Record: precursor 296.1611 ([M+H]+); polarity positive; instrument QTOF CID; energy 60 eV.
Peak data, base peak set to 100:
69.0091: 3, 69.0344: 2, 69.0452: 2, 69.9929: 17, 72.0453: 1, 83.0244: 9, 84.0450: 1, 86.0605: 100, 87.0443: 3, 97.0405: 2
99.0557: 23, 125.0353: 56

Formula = C14H21N3O4
Smiles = Cc1cc(NC(=O)NCCCC(=O)OC2CCCC2)no1
